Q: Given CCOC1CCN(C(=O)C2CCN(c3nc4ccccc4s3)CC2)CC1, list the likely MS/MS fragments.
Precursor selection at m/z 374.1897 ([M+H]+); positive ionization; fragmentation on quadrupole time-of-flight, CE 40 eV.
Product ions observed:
#mass/charge, relative abundance, Annotation
84.082, 71, C5H10N+
130.123, 35, C7H16NO+
163.033, 686, C8H7N2S+
189.049, 136, C10H9N2S+
215.065, 25, C12H11N2S+
216.072, 52, C12H12N2S+
217.080, 999, C12H13N2S+
224.165, 72, C13H22NO2+
227.064, 31, C13H11N2S+
245.075, 810, C13H13N2OS+
374.192, 142, C20H28N3O2S+
CCS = 194.2
